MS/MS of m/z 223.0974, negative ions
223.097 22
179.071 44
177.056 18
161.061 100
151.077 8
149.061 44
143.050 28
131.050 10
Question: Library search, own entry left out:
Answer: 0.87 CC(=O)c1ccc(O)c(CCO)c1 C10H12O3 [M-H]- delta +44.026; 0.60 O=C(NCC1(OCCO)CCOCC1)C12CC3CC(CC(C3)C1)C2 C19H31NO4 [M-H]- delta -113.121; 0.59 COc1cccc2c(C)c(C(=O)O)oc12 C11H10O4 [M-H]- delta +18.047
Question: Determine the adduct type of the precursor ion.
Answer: [M-H]-
Question: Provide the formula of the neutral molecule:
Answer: C12H16O4
Question: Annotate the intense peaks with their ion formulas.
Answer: 179.071 C10H11O3-; 177.056 C10H9O3-; 161.061 C10H9O2-; 149.061 C9H9O2-; 143.050 C10H7O-
Question: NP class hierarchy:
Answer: Polyketides; Aromatic polyketides; Simple aromatic polyketides
Question: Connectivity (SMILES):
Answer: CC(O)C(O)C=Cc1cccc(O)c1CO
Question: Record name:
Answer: Sordariol
Question: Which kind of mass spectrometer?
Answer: Orbitrap ID-X
Question: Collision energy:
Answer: 20% (normalized)
